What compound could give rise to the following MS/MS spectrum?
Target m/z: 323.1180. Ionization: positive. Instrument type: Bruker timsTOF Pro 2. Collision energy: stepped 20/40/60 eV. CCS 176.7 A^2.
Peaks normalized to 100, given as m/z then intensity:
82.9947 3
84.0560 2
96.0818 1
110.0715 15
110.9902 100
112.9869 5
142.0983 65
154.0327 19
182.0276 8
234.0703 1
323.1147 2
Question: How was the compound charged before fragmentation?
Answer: [M+H]+
Question: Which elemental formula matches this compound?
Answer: C14H18N4O3S
Question: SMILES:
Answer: n1(CCOC)ccc(NC(=O)C(C)NC(=O)c2cccs2)n1
